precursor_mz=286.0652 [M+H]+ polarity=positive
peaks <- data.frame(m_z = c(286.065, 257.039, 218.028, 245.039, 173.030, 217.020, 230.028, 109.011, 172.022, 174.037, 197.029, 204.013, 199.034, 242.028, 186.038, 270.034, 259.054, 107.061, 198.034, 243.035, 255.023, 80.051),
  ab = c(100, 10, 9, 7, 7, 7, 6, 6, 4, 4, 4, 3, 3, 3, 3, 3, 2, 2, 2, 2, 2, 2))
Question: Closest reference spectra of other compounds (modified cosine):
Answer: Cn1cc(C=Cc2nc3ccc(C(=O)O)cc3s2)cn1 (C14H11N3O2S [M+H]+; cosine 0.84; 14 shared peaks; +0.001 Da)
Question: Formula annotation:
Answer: C14H11N3O2S
Question: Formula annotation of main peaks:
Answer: 204.013 C10H6NO2S+; 172.022 C10H6NS+
Question: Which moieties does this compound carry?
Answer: carboxylic acid, benzene ring, pyrazole, thiazole
Question: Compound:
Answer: 2-[2-(1-methyl-1H-pyrazol-5-yl)ethenyl]-1,3-benzothiazole-6-carboxylic acid
Question: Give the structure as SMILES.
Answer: Cn1nccc1C=Cc1nc2ccc(C(=O)O)cc2s1
Question: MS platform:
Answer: Bruker timsTOF Pro 2
Question: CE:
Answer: 20/40/60 eV combined
Question: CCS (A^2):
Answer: 175.1
